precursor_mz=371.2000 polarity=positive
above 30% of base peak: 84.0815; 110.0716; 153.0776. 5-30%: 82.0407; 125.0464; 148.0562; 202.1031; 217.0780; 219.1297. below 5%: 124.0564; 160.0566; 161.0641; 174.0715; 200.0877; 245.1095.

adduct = [M+H]+
neutral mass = 370.1917
candidate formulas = C19H23FN6O (+2.7 ppm), C22H22N6 (+5.8 ppm), C18H30F4OS (-7.1 ppm), C15H34N2O4S2 (-8.8 ppm); 58 CHNOPSFCl formulas within 10 ppm
formula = C19H23FN6O
precursor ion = C19H24FN6O+
diagnostic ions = 84.0815 = tetrahydropyridinium (piperidine type)
rdbe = 11
smiles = C(C)n1ncnc1CNC(=O)N1CCC(c2c[nH]c3ccc(F)cc23)CC1
instrument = Bruker timsTOF Pro 2
collision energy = 40 eV
ccs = 188.7
